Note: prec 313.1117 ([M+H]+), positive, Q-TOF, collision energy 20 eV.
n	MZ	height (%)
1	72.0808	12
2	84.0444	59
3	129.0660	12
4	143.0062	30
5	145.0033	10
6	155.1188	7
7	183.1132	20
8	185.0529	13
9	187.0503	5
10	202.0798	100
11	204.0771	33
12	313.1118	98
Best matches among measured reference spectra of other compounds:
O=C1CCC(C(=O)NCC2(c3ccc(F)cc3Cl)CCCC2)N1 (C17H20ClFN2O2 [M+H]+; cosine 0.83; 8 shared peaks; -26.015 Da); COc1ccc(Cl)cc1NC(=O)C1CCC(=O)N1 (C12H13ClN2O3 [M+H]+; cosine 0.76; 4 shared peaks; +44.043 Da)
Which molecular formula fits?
C15H18ClFN2O2
Structure, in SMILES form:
c1(Cl)cccc(F)c1C(C)(C)CNC(=O)C1CCC(=O)N1
Common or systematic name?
N-[2-(2-chloro-6-fluorophenyl)-2-methylpropyl]-5-oxopyrrolidine-2-carboxamide
